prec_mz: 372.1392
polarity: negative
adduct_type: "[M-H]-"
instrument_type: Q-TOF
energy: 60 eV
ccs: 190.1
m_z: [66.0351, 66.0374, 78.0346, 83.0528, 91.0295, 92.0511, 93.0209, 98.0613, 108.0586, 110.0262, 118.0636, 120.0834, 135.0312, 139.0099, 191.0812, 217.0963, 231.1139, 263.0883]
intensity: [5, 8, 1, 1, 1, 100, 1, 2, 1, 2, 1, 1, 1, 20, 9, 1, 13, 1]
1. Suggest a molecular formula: C19H23N3O3S
2. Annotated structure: O=C(c1cc[nH]c1)N1CCOC2(CCS(=O)(=Nc3ccccc3)CC2)C1
